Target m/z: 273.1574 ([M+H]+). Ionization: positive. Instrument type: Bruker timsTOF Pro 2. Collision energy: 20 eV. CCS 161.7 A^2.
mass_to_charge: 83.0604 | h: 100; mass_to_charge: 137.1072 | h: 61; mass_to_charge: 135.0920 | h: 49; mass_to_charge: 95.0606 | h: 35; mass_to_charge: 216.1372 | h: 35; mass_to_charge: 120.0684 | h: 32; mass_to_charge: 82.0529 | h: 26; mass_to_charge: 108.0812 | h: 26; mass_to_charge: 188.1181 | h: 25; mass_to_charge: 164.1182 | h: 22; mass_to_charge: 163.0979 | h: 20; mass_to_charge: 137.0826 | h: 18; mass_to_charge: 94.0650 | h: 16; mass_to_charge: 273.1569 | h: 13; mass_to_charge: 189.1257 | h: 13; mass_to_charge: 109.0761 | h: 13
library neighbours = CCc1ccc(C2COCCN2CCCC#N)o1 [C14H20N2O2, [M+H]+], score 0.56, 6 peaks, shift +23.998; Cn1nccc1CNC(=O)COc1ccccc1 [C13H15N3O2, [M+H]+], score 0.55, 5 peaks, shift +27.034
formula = C12H16N8
fragments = 137.1072 C8H13N2+, 135.0920 C8H11N2+, 83.0604 C4H7N2+
smiles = Cc1cnn(C(C)C(C)Nc2ccc3nnnn3n2)c1
